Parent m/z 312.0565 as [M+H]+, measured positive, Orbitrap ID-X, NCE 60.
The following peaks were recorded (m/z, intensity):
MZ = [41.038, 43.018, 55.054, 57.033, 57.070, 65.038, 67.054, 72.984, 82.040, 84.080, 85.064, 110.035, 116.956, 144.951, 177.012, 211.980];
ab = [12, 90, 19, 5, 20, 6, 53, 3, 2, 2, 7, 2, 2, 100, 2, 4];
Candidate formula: C13H14ClN3O2S
Q: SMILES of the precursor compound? O=C(Nc1cnn(CC2CCCO2)c1)c1ccc(Cl)s1
